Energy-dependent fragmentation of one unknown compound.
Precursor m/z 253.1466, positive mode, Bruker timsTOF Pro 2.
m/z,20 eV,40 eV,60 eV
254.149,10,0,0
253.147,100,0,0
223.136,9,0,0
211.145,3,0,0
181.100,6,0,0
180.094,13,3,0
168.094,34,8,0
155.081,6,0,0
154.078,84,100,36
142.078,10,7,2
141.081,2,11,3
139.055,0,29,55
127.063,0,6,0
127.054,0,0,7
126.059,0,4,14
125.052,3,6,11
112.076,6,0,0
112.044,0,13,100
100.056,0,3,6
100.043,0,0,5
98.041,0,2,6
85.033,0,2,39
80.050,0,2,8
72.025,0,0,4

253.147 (C12H18FN4O+) is most intense at low collision energy but is overtaken by 112.044 (C5H5FN2+) at high collision energy.
In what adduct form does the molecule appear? [M+H]+. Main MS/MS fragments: 180.094 C9H11FN3+; 168.094 C8H11FN3+; 154.078 C7H9FN3+; 126.059 C6H7FN2+; 125.052 C6H6FN2+; 112.044 C5H5FN2+. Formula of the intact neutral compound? C12H17FN4O. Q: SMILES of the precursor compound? CCc1ncnc(N2CC(NC3COC3)C2)c1F.
